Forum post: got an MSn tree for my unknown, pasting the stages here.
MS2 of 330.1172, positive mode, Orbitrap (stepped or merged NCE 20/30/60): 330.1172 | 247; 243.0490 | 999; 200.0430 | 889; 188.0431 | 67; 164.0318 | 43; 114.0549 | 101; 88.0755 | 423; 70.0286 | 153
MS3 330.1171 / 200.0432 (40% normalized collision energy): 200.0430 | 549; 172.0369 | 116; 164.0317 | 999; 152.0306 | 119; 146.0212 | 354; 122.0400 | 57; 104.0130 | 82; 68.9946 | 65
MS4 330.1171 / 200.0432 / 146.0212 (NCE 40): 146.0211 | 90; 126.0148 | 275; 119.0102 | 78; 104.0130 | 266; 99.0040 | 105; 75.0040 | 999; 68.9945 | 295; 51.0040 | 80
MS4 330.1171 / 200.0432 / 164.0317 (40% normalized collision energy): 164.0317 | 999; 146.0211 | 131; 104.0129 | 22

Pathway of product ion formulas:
C13H15F3N5O2+, minus C5H10N2O2 gives C8H5F3N3+, minus C2H2N2 gives C6H3F3N+
ADDUCT: [M+H]+
FORMULA: C13H14F3N5O2
SMILES: O=C(NCc1nnc2cc(C(F)(F)F)ccn12)N1CCOCC1
